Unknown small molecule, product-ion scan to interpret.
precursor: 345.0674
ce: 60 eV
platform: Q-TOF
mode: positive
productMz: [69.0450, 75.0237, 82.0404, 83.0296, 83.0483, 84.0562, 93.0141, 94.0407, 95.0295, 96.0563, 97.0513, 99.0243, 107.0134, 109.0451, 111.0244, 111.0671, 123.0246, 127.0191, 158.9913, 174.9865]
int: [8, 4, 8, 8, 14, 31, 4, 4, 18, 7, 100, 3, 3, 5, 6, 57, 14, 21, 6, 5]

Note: [M+H]+ assumed; M = 345.0674 - 1.0073 = 344.0601 Da.
Accurate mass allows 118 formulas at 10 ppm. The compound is C12H13FN4O5S (+3.1 ppm, 8 rings plus double bonds).
Interpretation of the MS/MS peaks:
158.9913 C6H4FO2S+, loss of C6H10N4O3
123.0246 C7H4FO+, loss of C5H10N4O4S
111.0244 C6H4FO+, loss of C6H10N4O4S
109.0451 C7H6F+, loss of C5H8N4O5S; fluorobenzyl
97.0513 C3H5N4+, loss of C9H9FO5S
95.0295 C6H4F+, loss of C6H10N4O5S
84.0562 C3H6N3+, loss of C9H8FNO5S
83.0296 C5H4F+, loss of C7H10N4O5S
82.0404 C3H4N3+, loss of C9H10FNO5S
Structural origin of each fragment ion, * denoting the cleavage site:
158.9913 *c1ccc(S(*)(=O)=O)cc1F
123.0246 *COc1ccc(*)cc1F
111.0244 *Oc1ccc(*)cc1F
97.0513 *NCc1cnnn1*
The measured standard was 2-(2-fluoro-4-{[(1-methyl-1H-1,2,3-triazol-5-yl)methyl]sulfamoyl}phenoxy)acetic acid (C12H13FN4O5S), SMILES Cn1nncc1CNS(=O)(=O)c1ccc(OCC(=O)O)c(F)c1.
